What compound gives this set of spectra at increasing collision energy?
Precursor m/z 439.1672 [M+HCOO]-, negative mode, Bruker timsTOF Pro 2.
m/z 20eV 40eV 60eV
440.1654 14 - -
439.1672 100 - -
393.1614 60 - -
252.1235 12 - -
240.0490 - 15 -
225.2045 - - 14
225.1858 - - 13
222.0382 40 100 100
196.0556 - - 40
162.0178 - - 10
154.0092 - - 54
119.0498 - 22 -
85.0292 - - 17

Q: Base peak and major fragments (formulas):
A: 393.1614 C20H23F2N2O4-; 252.1235 C13H18NO4-; 222.0382 C11H6F2NO2-; 119.0498 C8H7O-; 85.0292 C4H5O2-
Q: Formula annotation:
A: C20H24F2N2O4
Q: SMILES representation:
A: CCC1CN(C(=O)C2CC(=O)N(c3cc(F)cc(F)c3)C2)CC2(CCOC2)O1
